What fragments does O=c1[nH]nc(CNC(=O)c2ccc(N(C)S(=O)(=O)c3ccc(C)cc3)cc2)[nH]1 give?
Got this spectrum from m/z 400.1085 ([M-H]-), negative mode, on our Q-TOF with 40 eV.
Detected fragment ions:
strong (>30%): 244.085 [C11H10N5O2-] 245.092 111.031 [C3H3N4O-] 133.053
medium (5-30%): 139.027 [C4H3N4O2-] 154.009 155.017 [C7H7O2S-] 110.023 109.016 138.017
weak (<5%): 216.065 96.020 [C3H2N3O-] 84.020 [C2H2N3O-] 161.071 [C9H9N2O-] 303.080 [C15H15N2O3S-] 147.056 [C8H7N2O-]
Collision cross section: 188.2
